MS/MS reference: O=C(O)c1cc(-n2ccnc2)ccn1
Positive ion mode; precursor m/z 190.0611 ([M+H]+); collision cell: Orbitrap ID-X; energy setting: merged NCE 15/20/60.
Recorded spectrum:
+++ [30-100%]: 146.0710 [C8H8N3+] / 78.0335 [C5H4N+] / 69.0444 [C3H5N2+] | ++ [5-30%]: 190.0612 [C9H8N3O2+] / 51.0227 | + [0-5%]: 119.0601 / 92.0492
